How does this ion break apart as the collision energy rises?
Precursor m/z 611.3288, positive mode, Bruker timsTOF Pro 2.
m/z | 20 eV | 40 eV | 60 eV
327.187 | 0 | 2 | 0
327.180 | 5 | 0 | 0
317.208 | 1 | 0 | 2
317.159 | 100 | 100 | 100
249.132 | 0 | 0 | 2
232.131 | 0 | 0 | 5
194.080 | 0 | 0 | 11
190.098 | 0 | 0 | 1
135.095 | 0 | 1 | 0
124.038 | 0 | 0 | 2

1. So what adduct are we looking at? [2M+Na]+
2. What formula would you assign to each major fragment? 317.159 C14H22N4NaO3+
3. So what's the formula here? C14H22N4O3
4. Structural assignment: n1(CC2(O)CCCN(C(=O)COCC3CC3)C2)ccnn1
